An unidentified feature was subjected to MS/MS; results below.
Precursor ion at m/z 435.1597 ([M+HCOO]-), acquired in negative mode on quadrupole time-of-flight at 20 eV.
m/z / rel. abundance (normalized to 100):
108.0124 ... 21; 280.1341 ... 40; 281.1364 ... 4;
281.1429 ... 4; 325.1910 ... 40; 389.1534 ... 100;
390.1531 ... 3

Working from [M+HCOO]-: M = 435.1597 - 44.9982 = 390.1615 Da.
My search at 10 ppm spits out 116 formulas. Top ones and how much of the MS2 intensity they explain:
C20H26N2O4S +0.4 ppm, 100%
C13H26N8O2S2 -1.3 ppm, 100%
C13H21ClF2N10 +2.0 ppm, 100%
C12H30N4O6S2 +2.1 ppm, 100%
C21H22N6S -3.0 ppm, 100%
Both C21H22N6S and C20H26N2O4S rationalize the MS/MS pattern to the same extent, and the correct formula is C20H26N2O4S (+0.4 ppm, RDBE 9).
Sub-formulas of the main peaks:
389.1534 C20H25N2O4S-, loss of formic acid from the adduct (CH2O2)
280.1341 C18H18NO2-, loss of C3H9NO4S
108.0124 C2H6NO2S-, loss of C19H21NO4
Fragment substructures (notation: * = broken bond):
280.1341 *c1cc(C(=O)NC2CCc3ccc(C(C)C)cc32)c(C)o1
108.0124 *S(=O)(=O)N(C)C
Correct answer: Cc1oc(S(=O)(=O)N(C)C)cc1C(=O)NC1CCc2ccc(C(C)C)cc21 with formula C20H26N2O4S
Any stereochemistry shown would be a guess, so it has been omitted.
